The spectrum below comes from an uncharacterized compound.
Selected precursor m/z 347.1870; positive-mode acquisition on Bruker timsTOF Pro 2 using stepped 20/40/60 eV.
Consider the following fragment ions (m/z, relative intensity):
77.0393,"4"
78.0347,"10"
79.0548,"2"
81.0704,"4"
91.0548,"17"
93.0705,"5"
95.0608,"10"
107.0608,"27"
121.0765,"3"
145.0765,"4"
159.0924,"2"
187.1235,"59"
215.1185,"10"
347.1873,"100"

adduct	[M+H]+
formula	C21H22N4O
smiles	c1ccc(Cc2noc(C34CCCC3CN(c3ccccn3)C4)n2)cc1
